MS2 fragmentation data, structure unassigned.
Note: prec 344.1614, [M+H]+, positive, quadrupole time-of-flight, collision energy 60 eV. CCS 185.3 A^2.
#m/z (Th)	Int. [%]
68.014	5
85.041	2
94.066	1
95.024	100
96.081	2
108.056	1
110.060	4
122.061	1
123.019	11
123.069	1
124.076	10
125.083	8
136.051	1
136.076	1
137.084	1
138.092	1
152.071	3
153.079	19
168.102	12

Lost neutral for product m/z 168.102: C9H8N2O2
What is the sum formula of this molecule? C18H21N3O4
functional_groups: amide, methoxy, benzene ring
SMILES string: COc1cc(OC)cc(N(C)C(=O)c2cnc(OCC3CC3)cn2)c1
Name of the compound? 5-(cyclopropylmethoxy)-N-(3,5-dimethoxyphenyl)-N-methylpyrazine-2-carboxamide
